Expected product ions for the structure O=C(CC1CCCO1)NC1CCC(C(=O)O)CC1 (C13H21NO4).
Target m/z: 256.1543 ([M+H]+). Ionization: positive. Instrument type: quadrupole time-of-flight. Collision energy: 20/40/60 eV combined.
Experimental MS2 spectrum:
High (over 30%):
256.1545 [C13H22NO4+]; 144.1026 [C7H14NO2+]; 126.0917 [C7H12NO+]; 81.0701 [C6H9+]
Mid (5 to 30%):
238.1447 [C13H20NO3+]; 130.0867 [C6H12NO2+]; 109.0650 [C7H9O+]; 79.0545 [C6H7+]; 71.0493 [C4H7O+]
Low (up to 5%):
127.0760 [C7H11O2+]; 113.0603 [C6H9O2+]; 83.0858 [C6H11+]; 77.0376 [C6H5+]; 67.0533 [C5H7+]
Ion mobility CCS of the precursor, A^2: 158.8
